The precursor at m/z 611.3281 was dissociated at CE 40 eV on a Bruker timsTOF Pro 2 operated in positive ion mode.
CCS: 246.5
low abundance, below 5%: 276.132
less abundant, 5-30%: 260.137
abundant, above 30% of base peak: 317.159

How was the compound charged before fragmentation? [2M+Na]+. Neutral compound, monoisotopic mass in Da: 294.1692. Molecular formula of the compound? C14H22N4O3. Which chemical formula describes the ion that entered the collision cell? C28H44N8NaO6+. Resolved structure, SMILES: Cc1nonc1CNC(=O)N1CCC2(O)CCCCC2C1.
